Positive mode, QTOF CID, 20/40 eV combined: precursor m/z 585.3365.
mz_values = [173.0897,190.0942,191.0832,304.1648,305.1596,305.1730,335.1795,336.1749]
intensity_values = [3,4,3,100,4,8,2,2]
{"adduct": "[2M+Na]+", "formula": "C14H23N3O3", "precursor_ion": "C28H46N6NaO6+", "groups": "carboxylic acid, amide, pyrazole", "smiles": "CCCC(C)(NC(=O)c1cnn(C(C)(C)C)c1)C(=O)O"}
